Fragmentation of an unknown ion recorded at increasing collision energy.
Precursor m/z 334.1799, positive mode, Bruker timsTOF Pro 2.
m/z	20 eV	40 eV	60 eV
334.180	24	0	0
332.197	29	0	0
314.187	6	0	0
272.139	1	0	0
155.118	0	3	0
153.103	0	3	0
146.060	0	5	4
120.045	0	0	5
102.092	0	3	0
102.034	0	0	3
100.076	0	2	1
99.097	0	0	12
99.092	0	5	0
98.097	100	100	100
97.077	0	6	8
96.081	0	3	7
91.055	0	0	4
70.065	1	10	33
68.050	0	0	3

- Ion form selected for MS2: [M+H]+
- Identify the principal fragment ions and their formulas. 98.097 C6H12N+; 70.065 C4H8N+
- what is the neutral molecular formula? C17H24ClN5
- Candidate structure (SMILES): Cc1c(Cl)cnc(N2CCN(C3CCCN(C)C3)CC2)c1C#N
- Which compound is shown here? 5-chloro-4-methyl-2-[4-(1-methylpiperidin-3-yl)piperazin-1-yl]pyridine-3-carbonitrile
